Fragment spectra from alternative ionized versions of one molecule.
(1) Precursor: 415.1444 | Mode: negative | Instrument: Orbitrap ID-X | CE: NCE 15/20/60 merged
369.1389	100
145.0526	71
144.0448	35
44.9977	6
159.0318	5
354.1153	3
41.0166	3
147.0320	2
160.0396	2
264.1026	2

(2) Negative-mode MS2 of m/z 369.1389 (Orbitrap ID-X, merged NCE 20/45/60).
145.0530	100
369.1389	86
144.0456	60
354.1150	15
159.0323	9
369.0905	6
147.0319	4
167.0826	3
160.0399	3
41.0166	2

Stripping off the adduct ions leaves 370.1462 from 415.1444 as [M+HCOO]-, 370.1462 from 369.1389 as [M-H]-.
1. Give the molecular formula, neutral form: C19H22N4O2S
2. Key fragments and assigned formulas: from the [M+HCOO]- precursor, 369.1389 C19H21N4O2S-
3. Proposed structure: COc1ccc2[nH]cc(CC(=O)NC3CCN(c4nccs4)CC3)c2c1
